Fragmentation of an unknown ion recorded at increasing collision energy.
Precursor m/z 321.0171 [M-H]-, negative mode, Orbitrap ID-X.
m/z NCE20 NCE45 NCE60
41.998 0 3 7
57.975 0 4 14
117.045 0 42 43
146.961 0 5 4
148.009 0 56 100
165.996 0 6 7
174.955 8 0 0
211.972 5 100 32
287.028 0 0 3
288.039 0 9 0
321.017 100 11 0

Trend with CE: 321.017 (C14H10FN2O2S2-) dominant early, 148.009 (C7H4N2S-) dominant late.
- Give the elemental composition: C14H11FN2O2S2
- Structure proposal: c12ccccc1NC(SCc1ccc(F)cc1)=NS2(=O)=O
